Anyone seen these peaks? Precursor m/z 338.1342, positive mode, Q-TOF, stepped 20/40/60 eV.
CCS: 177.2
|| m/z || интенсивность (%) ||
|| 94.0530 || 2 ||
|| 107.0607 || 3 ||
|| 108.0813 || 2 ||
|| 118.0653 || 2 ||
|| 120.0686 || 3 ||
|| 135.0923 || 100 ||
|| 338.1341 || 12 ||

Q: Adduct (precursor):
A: [M+H]+
Q: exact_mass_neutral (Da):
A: 337.1260
Q: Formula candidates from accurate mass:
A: C9H20FN9S2 (+0.6 ppm), C16H20FN3O2S (+2.7 ppm), C9H17F2N9OS (+7.2 ppm), C9H21F2N3O8 (-8.1 ppm); 59 CHNOPSFCl formulas within 10 ppm
Q: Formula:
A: C16H20FN3O2S
Q: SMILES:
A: Cc1c(F)cccc1S(=O)(=O)N(C)Cc1cn2c(n1)CCCC2
